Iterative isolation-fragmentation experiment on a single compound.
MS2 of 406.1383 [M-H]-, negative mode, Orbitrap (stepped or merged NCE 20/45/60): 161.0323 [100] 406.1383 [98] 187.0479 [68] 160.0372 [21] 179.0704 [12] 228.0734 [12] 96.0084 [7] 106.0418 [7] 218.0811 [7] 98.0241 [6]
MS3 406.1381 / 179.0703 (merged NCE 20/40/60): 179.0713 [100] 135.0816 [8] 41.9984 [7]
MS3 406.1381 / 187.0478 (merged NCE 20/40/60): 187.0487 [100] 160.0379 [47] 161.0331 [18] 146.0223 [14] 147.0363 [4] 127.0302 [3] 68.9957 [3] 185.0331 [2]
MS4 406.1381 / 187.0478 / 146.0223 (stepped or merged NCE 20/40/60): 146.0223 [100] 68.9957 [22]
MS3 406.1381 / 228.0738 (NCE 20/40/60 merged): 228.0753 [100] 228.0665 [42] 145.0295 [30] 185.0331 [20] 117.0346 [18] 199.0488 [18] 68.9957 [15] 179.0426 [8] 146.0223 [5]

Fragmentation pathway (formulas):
C20H19F3N3O3-, minus C12H13NO3 gives C8H6F3N2-, minus C2H3N gives C6H3F3N-
C20H19F3N3O3-, minus C10H10O3 gives C10H9F3N3-
Q: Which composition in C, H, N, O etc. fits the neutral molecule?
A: C20H20F3N3O3
Q: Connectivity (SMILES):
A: COc1ccc(CCC(=O)N2CCN(c3ccnc(C(F)(F)F)c3)C(=O)C2)cc1
